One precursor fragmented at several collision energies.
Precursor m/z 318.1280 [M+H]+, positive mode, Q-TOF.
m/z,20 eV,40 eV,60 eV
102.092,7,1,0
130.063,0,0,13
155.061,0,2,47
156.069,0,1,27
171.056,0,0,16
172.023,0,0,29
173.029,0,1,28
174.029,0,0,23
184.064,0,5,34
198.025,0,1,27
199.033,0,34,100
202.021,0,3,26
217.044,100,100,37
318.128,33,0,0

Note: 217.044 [C11H9N2OS+] is the top peak at low CE, replaced by 199.033 [C11H7N2S+] once the energy is high.
- Annotate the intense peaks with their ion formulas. 217.044 C11H9N2OS+; 202.021 C10H6N2OS+; 199.033 C11H7N2S+; 198.025 C11H6N2S+; 184.064 C11H8N2O+; 173.029 C10H7NS+; 172.023 C10H6NS+; 171.056 C10H7N2O+
- Empirical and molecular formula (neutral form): C16H19N3O2S
- Structural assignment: Cc1cc(-c2ncccc2NC(=O)N(CCO)C2CC2)cs1
